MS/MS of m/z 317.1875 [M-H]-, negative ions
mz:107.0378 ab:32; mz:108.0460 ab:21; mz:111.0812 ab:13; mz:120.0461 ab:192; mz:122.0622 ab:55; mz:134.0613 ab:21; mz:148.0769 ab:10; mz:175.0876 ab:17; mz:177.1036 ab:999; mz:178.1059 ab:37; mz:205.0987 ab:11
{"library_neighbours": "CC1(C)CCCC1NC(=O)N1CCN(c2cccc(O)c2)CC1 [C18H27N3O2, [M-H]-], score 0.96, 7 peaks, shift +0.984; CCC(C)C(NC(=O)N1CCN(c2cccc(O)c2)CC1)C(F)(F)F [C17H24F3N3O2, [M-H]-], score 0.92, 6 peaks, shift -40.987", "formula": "C18H26N2O3", "fragments": "177.1036 C10H13N2O-; 122.0622 C7H8NO-; 120.0461 C7H6NO-; 107.0378 C6H5NO-", "smiles": "O=C(C(O)C1CCCCC1)N1CCN(c2cccc(O)c2)CC1", "instrument": "Bruker timsTOF Pro 2", "collision_energy": "40 eV", "ccs": "189.2"}
